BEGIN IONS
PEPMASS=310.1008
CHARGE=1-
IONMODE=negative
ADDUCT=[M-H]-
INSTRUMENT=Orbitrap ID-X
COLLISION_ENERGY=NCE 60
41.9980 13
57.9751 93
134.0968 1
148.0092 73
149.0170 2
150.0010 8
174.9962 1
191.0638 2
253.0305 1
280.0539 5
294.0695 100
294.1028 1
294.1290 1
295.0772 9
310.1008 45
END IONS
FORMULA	C17H17N3OS
FRAGMENTS	295.0772 C16H13N3OS-, 294.0695 C16H12N3OS-, 280.0539 C15H10N3OS-, 148.0092 C7H4N2S-, 41.9980 CNO-
DIAGNOSTIC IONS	41.9980 = cyanate
RDBE	11
GROUPS	amide; benzene ring; pyridine; thiazole
SMILES	CC(C)(C)c1cc(C(=O)Nc2nc3ccccc3s2)ccn1
